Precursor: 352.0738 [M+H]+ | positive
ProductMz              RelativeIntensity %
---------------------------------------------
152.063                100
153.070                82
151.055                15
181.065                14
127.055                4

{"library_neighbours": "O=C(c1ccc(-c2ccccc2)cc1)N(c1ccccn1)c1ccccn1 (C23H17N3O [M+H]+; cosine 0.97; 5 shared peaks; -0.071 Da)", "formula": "C20H14ClNO3", "smiles": "O=C(O)c1cc(NC(=O)c2ccccc2-c2ccccc2)ccc1Cl", "instrument": "Bruker timsTOF Pro 2", "collision_energy": "60 eV", "ccs": "181.4"}
